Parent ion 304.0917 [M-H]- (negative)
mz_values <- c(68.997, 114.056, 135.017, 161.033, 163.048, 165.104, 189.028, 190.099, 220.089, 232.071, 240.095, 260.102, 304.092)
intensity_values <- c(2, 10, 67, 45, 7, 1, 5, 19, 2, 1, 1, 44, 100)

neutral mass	305.0987
formula	C12H14F3N3O3
fragments	260.102 C11H13F3N3O-, 190.099 C10H12N3O-, 161.033 C6H4F3N2-, 135.017 C4H2F3N2-, 114.056 C5H8NO2-
neutral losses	CO2 (carbon dioxide) to 260.102
smiles	CC(C(=O)N1CCCC1C(=O)O)n1ccc(C(F)(F)F)n1
instrument	Bruker timsTOF Pro 2
collision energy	20 eV
ccs	166.4
